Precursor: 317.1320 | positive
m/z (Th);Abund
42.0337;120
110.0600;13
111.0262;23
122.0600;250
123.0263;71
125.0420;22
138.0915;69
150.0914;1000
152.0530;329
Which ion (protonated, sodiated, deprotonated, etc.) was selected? [M+H]+. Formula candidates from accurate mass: C17H20N2O2S (+0.6 ppm), C11H23Cl2FN4O (+4.5 ppm), C8H21ClN6O5 (-4.7 ppm); 25 CHNOPSFCl formulas within 5 ppm. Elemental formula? C17H20N2O2S. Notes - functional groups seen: amide; tertiary amine; benzene ring; thiophene. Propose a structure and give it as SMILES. CCOc1ccc(NC(=O)CN2CCc3sccc3C2)cc1. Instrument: Orbitrap ID-X. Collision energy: 60% (normalized).
